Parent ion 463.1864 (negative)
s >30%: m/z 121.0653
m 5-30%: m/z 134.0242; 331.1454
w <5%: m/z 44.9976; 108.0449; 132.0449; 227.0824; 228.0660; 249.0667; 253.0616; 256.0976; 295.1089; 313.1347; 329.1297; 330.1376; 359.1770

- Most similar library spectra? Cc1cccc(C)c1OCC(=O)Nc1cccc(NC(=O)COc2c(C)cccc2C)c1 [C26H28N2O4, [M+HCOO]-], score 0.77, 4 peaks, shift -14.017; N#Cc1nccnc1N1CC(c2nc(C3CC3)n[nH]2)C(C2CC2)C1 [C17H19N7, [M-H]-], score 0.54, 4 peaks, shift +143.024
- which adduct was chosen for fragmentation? [M+HCOO]-
- State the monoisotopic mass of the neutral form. 418.1893
- Candidate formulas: C22H30ClF3O2 (-1.1 ppm), C12H31ClN8O4S (+1.1 ppm), C11H31N8O5PS (+1.5 ppm), C25H26N2O4 (-2.5 ppm), C16H28FN6O4P (-2.8 ppm); 68 CHNOPSFCl formulas within 5 ppm
- So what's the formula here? C25H26N2O4
- Formula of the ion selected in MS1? C26H27N2O6-
- Major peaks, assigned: 313.1347 C21H17N2O-; 134.0242 C7H4NO2-; 121.0653 C8H9O-
- Give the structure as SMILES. c1(NC(=O)c2cccc(NC(=O)COc3c(C)cccc3C)c2)ccccc1OCC
- MS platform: Orbitrap ID-X
- Which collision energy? NCE 60
